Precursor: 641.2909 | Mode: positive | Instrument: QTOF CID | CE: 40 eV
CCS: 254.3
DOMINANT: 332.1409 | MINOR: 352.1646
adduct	[2M+Na]+
neutral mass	309.1511
formula	C15H23N3O2S
